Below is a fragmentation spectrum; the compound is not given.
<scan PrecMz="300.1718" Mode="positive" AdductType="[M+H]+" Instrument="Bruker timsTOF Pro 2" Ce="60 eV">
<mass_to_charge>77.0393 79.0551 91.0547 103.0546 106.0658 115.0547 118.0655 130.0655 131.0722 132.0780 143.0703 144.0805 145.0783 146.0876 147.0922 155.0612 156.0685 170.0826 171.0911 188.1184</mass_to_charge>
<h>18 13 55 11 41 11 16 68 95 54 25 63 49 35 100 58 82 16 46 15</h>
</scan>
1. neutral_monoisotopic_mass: 299.1634
2. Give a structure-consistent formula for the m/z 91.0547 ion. C7H7+
3. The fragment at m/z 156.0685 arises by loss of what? C7H14NO2
4. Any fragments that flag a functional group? 77.0393 = phenyl
5. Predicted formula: C17H21N3O2
6. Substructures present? amide, benzene ring, pyrazole
7. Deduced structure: Cc1ccc(-n2nc(NC(=O)C3CCCOC3)cc2C)cc1
